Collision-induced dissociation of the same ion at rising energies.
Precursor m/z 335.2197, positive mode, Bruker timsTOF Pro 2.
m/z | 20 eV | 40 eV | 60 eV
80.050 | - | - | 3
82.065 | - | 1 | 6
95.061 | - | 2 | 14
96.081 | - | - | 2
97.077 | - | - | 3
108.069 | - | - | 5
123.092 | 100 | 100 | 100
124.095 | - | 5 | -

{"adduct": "[M+H]+", "fragments": "123.092 C7H11N2+; 95.061 C5H7N2+", "formula": "C16H26N6O2", "smiles": "CCc1nn(C)cc1CN1CC(OC)CC1c1n[nH]c(=O)n1CC"}
